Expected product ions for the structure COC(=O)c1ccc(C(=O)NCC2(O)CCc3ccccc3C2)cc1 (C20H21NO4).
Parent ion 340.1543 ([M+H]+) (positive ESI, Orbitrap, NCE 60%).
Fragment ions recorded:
115.054 (69), 128.062 (609), 135.044 (26), 141.069 (29), 143.085 (999), 145.064 (34), 163.038 (214)
